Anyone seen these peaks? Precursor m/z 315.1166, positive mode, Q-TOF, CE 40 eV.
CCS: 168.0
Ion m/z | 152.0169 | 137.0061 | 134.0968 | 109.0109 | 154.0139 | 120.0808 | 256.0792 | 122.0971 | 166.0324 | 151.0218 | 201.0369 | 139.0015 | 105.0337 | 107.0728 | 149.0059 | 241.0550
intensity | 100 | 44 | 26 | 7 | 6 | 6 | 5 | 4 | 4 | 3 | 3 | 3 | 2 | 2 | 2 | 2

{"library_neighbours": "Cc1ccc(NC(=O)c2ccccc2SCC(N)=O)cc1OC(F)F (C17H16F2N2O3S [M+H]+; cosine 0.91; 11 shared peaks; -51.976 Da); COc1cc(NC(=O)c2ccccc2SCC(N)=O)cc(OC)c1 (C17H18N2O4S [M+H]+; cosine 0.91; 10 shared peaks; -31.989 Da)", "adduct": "[M+H]+", "formula": "C17H18N2O2S", "precursor_ion": "C17H19N2O2S+", "diagnostic_ions": "105.0337 = benzoyl", "smiles": "Cc1cccc(N(C)C(=O)c2ccccc2SCC(N)=O)c1"}
